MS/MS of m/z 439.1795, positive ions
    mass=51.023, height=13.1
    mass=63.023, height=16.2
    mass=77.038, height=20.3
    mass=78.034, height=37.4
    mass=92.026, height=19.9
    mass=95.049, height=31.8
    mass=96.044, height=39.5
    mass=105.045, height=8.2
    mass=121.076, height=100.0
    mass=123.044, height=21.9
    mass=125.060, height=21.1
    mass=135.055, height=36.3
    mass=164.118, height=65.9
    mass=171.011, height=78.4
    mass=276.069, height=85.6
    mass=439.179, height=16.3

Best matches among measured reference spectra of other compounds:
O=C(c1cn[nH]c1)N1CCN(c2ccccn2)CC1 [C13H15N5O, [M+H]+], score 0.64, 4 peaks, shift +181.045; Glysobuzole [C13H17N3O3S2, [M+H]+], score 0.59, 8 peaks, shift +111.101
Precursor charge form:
[M+H]+
Elemental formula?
C23H26N4O3S
Deduced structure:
COc1ccc(S(=O)(=O)Nc2ccc(CN3CCN(c4ccccn4)CC3)cc2)cc1
MS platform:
Orbitrap ID-X, MSn scans merged into one pseudo-MS2
CE:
stepped or merged NCE 15/20/30/40/60
